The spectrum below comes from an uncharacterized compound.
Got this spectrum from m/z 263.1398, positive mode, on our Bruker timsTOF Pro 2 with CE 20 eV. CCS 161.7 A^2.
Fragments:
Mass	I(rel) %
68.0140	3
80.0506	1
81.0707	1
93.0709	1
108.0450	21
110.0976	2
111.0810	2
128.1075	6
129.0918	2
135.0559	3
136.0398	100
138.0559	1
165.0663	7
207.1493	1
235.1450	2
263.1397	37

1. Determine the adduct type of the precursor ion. [M+H]+
2. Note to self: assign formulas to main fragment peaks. 165.0663 C8H9N2O2+; 136.0398 C7H6NO2+; 108.0450 C6H6NO+
3. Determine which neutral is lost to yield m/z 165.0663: C6H10O
4. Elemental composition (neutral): C14H18N2O3
5. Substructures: amide
6. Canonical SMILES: O=C(c1conc1C1CC1)N1CC(C2CCOC2)C1
